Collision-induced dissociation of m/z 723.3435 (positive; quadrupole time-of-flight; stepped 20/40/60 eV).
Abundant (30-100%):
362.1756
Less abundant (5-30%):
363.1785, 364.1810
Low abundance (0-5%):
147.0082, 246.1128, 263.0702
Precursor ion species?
[2M+H]+
Molecular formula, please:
C23H23NO3
Substructure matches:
amide; benzene ring; piperidine
SMILES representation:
Cc1c(-c2ccccc2)oc2c(C(=O)N3CCC(C)CC3)cccc2c1=O
